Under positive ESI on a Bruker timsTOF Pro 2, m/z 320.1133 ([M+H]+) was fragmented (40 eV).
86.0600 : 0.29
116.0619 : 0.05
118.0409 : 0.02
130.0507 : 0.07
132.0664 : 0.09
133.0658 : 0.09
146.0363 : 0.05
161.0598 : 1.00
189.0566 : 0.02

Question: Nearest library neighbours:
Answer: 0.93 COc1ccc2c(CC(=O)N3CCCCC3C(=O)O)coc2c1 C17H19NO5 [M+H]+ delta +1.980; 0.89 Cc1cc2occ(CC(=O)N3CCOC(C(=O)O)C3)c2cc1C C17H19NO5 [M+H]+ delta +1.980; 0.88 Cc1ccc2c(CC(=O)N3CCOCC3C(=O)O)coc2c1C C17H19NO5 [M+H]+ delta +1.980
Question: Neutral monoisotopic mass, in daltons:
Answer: 319.1056
Question: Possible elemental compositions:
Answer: C16H17NO6 (+1.4 ppm), C9H15ClFN9O (-3.7 ppm), C10H18F4N3O2P (-3.9 ppm), C14H14FN5O3 (-6.4 ppm); 55 CHNOPSFCl formulas within 10 ppm
Question: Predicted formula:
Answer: C16H17NO6
Question: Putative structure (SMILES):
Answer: COc1ccc2c(CC(=O)N3CCOC(C(=O)O)C3)coc2c1
